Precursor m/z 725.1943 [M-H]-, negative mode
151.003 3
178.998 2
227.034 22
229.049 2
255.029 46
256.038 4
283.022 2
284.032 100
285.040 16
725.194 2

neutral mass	726.2007
formula	C32H38O19
fragments	285.040 C15H9O6-, 284.032 C15H8O6-, 255.029 C14H7O5-
class	Flavonoids
np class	Shikimates and Phenylpropanoids > Flavonoids
smiles	OC1COC(OC2C(Oc3c(-c4ccc(O)cc4)oc4cc(O)cc(O)c4c3=O)OC(COC3OC(C)C(O)C(O)C3O)C(O)C2O)C(O)C1O
name	Camelliaside B
main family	Fabaceae
instrument	Orbitrap ID-X
collision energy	NCE 20/45/60 merged
